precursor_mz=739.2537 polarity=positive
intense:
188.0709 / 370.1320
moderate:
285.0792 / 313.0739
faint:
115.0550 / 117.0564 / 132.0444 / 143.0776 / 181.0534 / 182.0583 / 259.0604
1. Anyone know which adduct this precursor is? [2M+H]+
2. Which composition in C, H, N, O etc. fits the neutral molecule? C20H20ClN3O2
3. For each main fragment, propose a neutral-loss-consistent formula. 370.1320 C20H21ClN3O2+, 313.0739 C17H14ClN2O2+, 285.0792 C16H14ClN2O+, 188.0709 C11H10NO2+
4. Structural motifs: amide; aniline nitrogen; benzene ring; aryl chloride
5. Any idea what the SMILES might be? CN1CCN(C(=O)c2cccc(C(=O)NC3CC3)c2)c2cc(Cl)ccc21
6. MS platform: Bruker timsTOF Pro 2
7. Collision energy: stepped 20/40/60 eV
8. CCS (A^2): 255.3
